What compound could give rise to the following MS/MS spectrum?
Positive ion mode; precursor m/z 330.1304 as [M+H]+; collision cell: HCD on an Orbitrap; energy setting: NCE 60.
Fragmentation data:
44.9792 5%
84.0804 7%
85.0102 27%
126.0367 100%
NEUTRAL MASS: 329.1232
FRAGMENTS: 126.0367 C6H8NS+, 84.0804 C5H10N+, 44.9792 CHS+
FORMULA: C14H23N3O2S2
SMILES: C1(NS(=O)(=O)C2CC2)CCCN(Cc2sc(C)nc2C)C1
